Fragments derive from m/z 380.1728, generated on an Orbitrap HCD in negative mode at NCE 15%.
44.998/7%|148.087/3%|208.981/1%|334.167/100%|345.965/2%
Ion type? [M+HCOO]-. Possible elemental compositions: C19H21N5O (0.0 ppm), C11H22F5N5O (+0.4 ppm), C11H23ClFN9 (-0.9 ppm), C16H22FN5O2 (-3.4 ppm), C17H26N3O2P (-5.0 ppm); 14 CHNOPSFCl formulas within 5 ppm. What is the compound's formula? C19H21N5O. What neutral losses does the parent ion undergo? CH2O2 (formic acid from the adduct) to 334.167. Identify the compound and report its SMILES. Cc1ccc(N2CC(N(C)C(=O)Cc3c[nH]c4ccccc34)C2)nn1.
